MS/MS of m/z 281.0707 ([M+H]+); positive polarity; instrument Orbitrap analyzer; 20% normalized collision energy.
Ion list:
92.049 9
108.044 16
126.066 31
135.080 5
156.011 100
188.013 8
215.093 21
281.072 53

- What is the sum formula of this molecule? C11H12N4O3S
- Top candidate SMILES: COc1cc(NS(=O)(=O)c2ccc(N)cc2)ncn1
- What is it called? sulfamonomethoxine
